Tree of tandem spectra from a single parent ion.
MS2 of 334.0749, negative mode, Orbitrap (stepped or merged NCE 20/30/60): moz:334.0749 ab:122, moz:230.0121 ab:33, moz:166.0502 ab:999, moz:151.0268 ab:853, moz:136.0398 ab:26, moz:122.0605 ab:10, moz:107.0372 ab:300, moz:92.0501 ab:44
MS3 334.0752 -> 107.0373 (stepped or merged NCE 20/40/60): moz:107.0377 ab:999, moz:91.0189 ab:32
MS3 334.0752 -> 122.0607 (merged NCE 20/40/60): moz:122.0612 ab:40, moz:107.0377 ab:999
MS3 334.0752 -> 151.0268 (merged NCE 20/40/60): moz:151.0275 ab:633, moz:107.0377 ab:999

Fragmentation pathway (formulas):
C16H16NO5S- -(C10H11O4S)-> C6H5NO-
C16H16NO5S- -(C9H8O4S)-> C7H8NO-
C16H16NO5S- -(C9H11O2S)-> C7H5NO3-
{"adduct": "[M-H]-", "formula": "C16H17NO5S", "smiles": "c1cc(OC)c(NS(=O)(=O)CCc2ccccc2)cc1C(=O)O", "name": "4-methoxy-3-(2-phenylethanesulfonamido)benzoic acid"}
